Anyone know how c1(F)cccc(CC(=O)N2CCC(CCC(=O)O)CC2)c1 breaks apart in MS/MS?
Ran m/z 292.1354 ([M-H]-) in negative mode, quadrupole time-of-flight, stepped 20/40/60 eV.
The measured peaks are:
(109.0460 61)
(135.0248 83)
(156.1029 999)
(292.1362 236)
CCS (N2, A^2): 175.2
